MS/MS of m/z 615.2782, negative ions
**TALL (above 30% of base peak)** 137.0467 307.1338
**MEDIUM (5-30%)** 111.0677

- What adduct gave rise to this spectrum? [2M-H]-
- Deduce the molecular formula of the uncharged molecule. C13H20N6OS
- Report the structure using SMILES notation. CCCc1nc(NC(=O)NCCc2nnc[nH]2)sc1CC
- Instrument: Bruker timsTOF Pro 2
- CE: stepped 20/40/60 eV
- CCS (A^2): 245.5
